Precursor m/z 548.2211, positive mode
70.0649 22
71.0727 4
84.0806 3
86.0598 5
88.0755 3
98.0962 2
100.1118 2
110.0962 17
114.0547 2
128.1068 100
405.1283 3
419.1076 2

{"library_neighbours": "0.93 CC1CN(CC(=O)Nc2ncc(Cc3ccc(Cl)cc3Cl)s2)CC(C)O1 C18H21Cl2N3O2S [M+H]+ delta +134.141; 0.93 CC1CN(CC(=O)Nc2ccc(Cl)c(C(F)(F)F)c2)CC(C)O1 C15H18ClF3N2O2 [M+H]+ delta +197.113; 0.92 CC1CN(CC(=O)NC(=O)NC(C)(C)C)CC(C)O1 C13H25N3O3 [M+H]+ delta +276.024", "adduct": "[M+H]+", "formula": "C30H33N3O5S", "precursor_ion": "C30H34N3O5S+", "fragments": "128.1068 C7H14NO+; 110.0962 C7H12N+; 86.0598 C4H8NO+; 84.0806 C5H10N+; 71.0727 C4H9N+; 70.0649 C4H8N+", "groups": "amide; tertiary amine; benzene ring; morpholine", "smiles": "CC1CN(CC(=O)Nc2ccc3c(c2)Cc2cccc(-c4cc(=O)cc(N5CCOCC5)o4)c2S3)CC(C)O1", "instrument": "Orbitrap ID-X", "collision_energy": "60% (normalized)"}
